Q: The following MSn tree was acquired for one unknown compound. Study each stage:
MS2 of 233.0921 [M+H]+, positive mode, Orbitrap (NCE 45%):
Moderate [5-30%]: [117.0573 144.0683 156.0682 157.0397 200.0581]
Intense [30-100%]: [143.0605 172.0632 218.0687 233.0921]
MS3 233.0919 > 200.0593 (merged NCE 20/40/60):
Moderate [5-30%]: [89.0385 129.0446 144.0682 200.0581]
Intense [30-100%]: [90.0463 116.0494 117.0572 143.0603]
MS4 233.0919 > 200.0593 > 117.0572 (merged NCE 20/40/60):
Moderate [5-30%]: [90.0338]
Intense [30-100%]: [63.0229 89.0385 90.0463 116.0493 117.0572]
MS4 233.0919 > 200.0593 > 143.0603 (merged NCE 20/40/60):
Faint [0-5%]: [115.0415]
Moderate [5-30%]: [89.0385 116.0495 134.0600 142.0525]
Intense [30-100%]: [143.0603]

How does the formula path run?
C12H13N2O3+ -(CH5O)-> C11H8N2O2+ -(C2HO2)-> C9H7N2+
1. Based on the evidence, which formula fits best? C12H12N2O3
2. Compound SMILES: COc1ccc(C)cc1-n1ccc(C(=O)O)n1
